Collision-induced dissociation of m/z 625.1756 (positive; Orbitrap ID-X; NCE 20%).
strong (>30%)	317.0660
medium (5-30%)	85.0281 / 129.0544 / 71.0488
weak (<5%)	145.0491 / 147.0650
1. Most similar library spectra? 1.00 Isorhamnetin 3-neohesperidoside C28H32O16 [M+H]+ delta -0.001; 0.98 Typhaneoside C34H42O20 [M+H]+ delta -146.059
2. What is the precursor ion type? [M+H]+
3. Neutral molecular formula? C28H32O16
4. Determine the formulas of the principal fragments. 317.0660 C16H13O7+, 129.0544 C6H9O3+, 85.0281 C4H5O2+, 71.0488 C4H7O+
5. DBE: 13
6. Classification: Flavonoid glycosides
7. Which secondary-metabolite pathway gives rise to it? Shikimates and Phenylpropanoids / Flavonoids / Flavonols
8. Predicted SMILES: COc1cc(-c2oc3cc(O)cc(O)c3c(=O)c2OC2OC(COC3OC(C)C(O)C(O)C3O)C(O)C(O)C2O)ccc1O
9. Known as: Narcissoside
